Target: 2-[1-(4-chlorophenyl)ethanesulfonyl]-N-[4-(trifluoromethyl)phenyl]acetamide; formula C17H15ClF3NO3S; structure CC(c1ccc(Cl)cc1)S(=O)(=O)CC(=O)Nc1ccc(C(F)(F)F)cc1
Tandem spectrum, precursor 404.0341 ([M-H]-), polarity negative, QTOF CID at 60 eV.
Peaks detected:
63.9631	16% "O2S-"
77.9786	13% "CH2O2S-"
103.9575	100% "C2O3S-"
159.0307	2%
160.0377	39% "C7H5F3N-"
180.0265	28% "C9H4F2NO-"
200.0332	64% "C9H5F3NO-"
242.9970	2%
